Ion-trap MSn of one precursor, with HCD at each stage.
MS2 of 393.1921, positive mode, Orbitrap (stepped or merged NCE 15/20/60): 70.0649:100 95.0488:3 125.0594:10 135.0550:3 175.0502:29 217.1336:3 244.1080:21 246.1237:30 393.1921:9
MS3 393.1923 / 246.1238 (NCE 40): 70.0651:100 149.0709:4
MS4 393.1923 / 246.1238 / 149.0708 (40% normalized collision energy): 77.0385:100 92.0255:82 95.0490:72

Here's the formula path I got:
C22H25N4O3+, minus C9H9NO gives C13H16N3O2+, minus C5H7NO gives C8H9N2O+
ADDUCT	[M+H]+
FORMULA	C22H24N4O3
SMILES	COc1cccc(-c2noc(C3CCCN3C(=O)Nc3cc(C)cc(C)c3)n2)c1
